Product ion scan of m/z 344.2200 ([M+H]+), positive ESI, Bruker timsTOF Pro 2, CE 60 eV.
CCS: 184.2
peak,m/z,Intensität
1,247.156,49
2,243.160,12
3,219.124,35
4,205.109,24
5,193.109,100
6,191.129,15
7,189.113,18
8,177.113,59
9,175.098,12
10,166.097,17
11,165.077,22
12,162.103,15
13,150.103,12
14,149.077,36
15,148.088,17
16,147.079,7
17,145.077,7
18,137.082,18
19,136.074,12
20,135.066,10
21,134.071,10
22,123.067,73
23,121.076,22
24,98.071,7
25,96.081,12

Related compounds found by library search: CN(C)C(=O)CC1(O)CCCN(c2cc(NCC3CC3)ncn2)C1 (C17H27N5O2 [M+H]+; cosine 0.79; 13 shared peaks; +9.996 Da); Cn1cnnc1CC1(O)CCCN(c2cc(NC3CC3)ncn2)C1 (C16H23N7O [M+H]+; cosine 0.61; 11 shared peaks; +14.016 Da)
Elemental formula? C17H25N7O
Can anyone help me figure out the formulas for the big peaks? 193.109 C9H13N4O+, 177.113 C9H13N4+, 123.067 C5H7N4+
Which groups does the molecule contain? alcohol; piperidine; pyrimidine
Canonical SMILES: Cn1cnnc1CC1(O)CCCN(c2cc(NCC3CC3)ncn2)C1
State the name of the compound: 1-{6-[(cyclopropylmethyl)amino]pyrimidin-4-yl}-3-[(4-methyl-4H-1,2,4-triazol-3-yl)methyl]piperidin-3-ol
